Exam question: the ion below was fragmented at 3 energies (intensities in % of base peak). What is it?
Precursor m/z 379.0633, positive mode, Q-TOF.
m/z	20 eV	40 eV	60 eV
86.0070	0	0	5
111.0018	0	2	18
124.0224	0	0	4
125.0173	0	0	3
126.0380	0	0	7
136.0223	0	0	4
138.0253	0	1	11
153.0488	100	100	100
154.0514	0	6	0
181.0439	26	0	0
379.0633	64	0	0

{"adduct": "[M+H]+", "fragments": "181.0439 C8H9N2OS+, 153.0488 C7H9N2S+, 138.0253 C6H6N2S+, 111.0018 C4H3N2S+", "formula": "C16H15ClN4O3S", "smiles": "O=C1COc2c(cc(Cl)cc2NC(=O)C2CCCN2c2nccs2)N1"}
